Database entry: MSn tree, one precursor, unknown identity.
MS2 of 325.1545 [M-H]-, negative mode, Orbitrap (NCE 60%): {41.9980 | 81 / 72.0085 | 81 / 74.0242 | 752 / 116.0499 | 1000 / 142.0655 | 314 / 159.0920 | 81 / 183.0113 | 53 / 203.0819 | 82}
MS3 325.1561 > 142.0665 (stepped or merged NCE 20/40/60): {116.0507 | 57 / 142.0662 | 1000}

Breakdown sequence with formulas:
C19H21N2O3- -(C9H13NO3)-> C10H8N-
1. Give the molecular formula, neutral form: C19H22N2O3
2. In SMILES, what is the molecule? O=C(CC1=CCCCC1)NC(Cc1c[nH]c2ccccc12)C(=O)O
